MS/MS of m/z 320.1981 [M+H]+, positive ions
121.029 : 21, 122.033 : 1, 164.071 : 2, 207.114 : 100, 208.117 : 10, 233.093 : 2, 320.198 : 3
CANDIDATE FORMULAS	C17H25N3O3 (+3.9 ppm), C15H22FN7 (-3.9 ppm), C10H22FN9O2 (+8.7 ppm), C22H25NO (-8.7 ppm); 18 CHNOPSFCl formulas within 10 ppm
FORMULA	C17H25N3O3
FRAGMENTS	207.114 C11H15N2O2+; 121.029 C7H5O2+
GROUPS	amide; phenol; urea; benzene ring; piperazine
SMILES	CC(C)(C)CNC(=O)N1CCN(C(=O)c2cccc(O)c2)CC1
INSTRUMENT	Bruker timsTOF Pro 2
COLLISION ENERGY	20 eV
